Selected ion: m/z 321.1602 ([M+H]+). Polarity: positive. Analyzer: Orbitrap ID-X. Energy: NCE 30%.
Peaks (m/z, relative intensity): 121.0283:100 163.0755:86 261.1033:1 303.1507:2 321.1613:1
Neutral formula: C20H20N2O2
Product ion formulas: 163.0755 C10H11O2+, 121.0283 C7H5O2+
What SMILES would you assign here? C(=O)(Nc1cccc2ccc(C)nc12)c1ccc(OC(C)C)cc1
